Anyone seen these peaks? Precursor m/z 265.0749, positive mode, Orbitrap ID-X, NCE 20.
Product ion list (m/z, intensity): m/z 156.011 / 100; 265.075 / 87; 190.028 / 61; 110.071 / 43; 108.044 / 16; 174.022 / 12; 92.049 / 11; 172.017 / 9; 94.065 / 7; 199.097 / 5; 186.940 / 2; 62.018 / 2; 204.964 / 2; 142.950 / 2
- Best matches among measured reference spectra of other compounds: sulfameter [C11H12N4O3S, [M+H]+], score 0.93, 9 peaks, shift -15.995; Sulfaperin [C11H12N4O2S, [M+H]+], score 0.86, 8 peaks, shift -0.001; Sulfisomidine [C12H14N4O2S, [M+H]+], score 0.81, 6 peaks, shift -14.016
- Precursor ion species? [M+H]+
- Suggest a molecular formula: C11H12N4O2S
- Functional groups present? aniline nitrogen; sulfonamide; benzene ring; pyrimidine
- What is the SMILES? Cc1ccnc(NS(=O)(=O)c2ccc(N)cc2)n1
- Compound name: sulfamerazine
